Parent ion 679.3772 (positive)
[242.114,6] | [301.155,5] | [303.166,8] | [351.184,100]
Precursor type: [2M+Na]+. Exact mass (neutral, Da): 328.1933. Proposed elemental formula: C15H28N4O2S. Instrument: Bruker timsTOF Pro 2. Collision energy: 40 eV. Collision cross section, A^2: 262.8.
